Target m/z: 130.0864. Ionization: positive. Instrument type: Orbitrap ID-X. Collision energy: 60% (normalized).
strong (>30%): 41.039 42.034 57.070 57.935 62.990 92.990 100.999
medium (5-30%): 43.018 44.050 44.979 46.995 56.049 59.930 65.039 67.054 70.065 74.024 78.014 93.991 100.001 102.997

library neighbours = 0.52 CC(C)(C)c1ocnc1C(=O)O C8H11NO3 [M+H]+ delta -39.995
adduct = [M+H-H2O]+
candidate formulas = C6H13NO3 (+1.0 ppm)
formula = C6H13NO3
